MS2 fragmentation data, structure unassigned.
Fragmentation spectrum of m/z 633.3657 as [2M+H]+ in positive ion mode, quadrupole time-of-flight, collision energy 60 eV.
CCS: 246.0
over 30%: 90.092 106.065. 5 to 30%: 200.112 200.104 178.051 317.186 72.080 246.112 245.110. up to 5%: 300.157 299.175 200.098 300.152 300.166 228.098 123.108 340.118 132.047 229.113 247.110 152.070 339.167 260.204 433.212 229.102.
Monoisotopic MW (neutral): 316.1787
Formula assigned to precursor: C36H49N4O6+
Major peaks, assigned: 200.098 C12H12N2O+, 132.047 C8H6NO+, 106.065 C7H8N+, 90.092 C4H12NO+
Determine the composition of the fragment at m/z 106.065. C7H8N+
Q: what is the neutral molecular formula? C18H24N2O3
In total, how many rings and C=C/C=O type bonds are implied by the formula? 8
What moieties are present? amide; alcohol; benzene ring
Structural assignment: CCC(CO)NC(=O)Cc1ccc(NC(=O)C2CC=CC2)cc1
Name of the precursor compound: N-(4-{[(1-hydroxybutan-2-yl)carbamoyl]methyl}phenyl)cyclopent-3-ene-1-carboxamide
